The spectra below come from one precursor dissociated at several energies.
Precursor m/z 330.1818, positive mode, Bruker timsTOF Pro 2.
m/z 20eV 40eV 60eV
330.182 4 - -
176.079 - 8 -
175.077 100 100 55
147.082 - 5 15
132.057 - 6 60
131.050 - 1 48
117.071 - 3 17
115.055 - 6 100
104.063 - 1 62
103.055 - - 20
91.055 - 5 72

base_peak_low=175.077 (C11H11O2+); base_peak_high=115.055 (C9H7+)
{"adduct": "[M+H]+", "fragments": "175.077 C11H11O2+, 147.082 C10H11O+, 131.050 C9H7O+, 117.071 C9H9+, 115.055 C9H7+, 104.063 C8H8+, 103.055 C8H7+, 91.055 C7H7+", "formula": "C18H23N3O3", "name": "(3aR,7aS)-5-(3-cyclopropyl-4-methoxybenzoyl)-1-methyl-octahydro-1H-imidazo[4,5-c]pyridin-2-one", "smiles": "COc1ccc(C(=O)N2CCC3C(C2)NC(=O)N3C)cc1C1CC1"}
